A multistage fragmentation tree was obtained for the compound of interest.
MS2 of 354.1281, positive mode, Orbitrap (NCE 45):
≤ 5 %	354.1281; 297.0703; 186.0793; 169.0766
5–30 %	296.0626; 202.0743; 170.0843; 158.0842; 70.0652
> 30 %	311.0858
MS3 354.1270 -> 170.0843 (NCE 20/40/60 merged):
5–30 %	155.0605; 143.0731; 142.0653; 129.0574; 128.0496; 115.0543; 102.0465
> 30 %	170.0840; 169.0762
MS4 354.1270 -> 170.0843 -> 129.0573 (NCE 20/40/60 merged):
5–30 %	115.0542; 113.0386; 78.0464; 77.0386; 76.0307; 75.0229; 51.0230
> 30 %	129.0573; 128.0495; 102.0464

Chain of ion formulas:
C19H20N3O2S+ -(C8H10NO2S)-> C11H10N2+ -(C2H3N)-> C9H7N+
Q: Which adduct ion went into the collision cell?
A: [M+H]+
Q: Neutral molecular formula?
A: C19H19N3O2S
Q: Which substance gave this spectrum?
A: Intepirdine
Q: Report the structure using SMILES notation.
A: O=S(=O)(c1ccccc1)c1cnc2c(N3CCNCC3)cccc2c1
